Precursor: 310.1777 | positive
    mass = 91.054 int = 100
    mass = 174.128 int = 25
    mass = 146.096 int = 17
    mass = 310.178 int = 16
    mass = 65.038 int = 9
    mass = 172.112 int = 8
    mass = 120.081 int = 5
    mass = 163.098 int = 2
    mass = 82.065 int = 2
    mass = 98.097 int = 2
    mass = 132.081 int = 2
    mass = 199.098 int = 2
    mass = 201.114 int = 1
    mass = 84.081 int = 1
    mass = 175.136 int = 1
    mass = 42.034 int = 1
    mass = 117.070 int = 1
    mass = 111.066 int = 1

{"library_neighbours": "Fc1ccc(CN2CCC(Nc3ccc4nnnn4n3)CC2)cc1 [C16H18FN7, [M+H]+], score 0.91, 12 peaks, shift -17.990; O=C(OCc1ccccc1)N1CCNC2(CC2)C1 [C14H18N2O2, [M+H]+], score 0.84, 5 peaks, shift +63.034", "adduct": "[M+H]+", "formula": "C16H19N7", "fragments": "174.128 C12H16N+; 172.112 C12H14N+; 146.096 C10H12N+; 120.081 C8H10N+; 91.054 C7H7+; 65.038 C5H5+", "groups": "tertiary amine, benzene ring, piperidine", "smiles": "c1ccc(CN2CCC(Nc3ccc4nnnn4n3)CC2)cc1", "instrument": "Orbitrap ID-X, MSn scans merged into one pseudo-MS2", "collision_energy": "stepped or merged NCE 15/20/30/40/60"}
